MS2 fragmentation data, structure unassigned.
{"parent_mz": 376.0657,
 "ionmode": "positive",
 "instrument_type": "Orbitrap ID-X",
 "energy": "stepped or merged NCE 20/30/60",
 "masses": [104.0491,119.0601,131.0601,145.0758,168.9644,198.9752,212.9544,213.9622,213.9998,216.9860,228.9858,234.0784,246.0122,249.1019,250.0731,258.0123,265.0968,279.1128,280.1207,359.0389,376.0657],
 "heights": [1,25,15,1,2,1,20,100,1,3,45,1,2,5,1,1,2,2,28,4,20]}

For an [M+H]+ ion, the uncharged species has mass 376.0657 - 1.0073 = 375.0584 Da.
The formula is C17H18BrN3O2 (+0.5 ppm, RDBE 10).
Explaining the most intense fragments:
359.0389 C17H16BrN2O2+, loss of ammonia (H3N)
280.1207 C17H16N2O2+, loss of BrH3N
249.1019 C16H13N2O+, loss of CH6BrNO
228.9858 C9H10BrO2+, loss of C8H9N3
212.9544 C8H6BrO2+, loss of C9H13N3
131.0601 C8H7N2+, loss of C9H12BrNO2
119.0601 C7H7N2+, loss of C10H12BrNO2
Verdict: COc1cc(Br)cc(CNCc2nc3ccccc3[nH]2)c1OC (formula C17H18BrN3O2).
